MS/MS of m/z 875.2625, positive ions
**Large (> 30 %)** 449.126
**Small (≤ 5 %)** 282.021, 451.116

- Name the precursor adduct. [2M+Na]+
- Molecular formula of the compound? C21H22N4O4S
- Instrument: Bruker timsTOF Pro 2
- Collision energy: 60 eV
- Collision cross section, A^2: 289.1
